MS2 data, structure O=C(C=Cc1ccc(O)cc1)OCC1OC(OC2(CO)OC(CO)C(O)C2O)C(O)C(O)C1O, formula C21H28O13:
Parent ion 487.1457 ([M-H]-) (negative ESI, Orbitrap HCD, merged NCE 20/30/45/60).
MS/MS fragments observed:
59.014 11 C2H3O2-
71.014 8 C3H3O2-
117.034 25 C8H5O-
119.050 41 C8H7O-
145.030 100 C9H5O2-
161.061 7 C10H9O2-
163.040 70 C9H7O3-
205.050 10 C11H9O4-
235.060 9 C12H11O5-
265.071 17 C13H13O6-
307.081 11 C15H15O7-
487.144 21 C21H27O13-
